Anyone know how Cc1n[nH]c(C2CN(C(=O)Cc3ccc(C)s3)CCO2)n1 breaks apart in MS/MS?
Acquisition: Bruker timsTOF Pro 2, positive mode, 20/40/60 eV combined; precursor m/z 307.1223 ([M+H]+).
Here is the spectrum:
mz,intensity,formula
72.045,49,C3H6NO+
77.039,68,
78.046,48,
98.071,171,C4H8N3+
111.027,999,C6H7S+
113.022,49,
126.066,105,C5H8N3O+
139.022,223,C7H7OS+
169.109,642,C7H13N4O+
182.064,65,C9H12NOS+
224.075,83,C11H14NO2S+
236.086,54,
307.123,740,C14H19N4O2S+
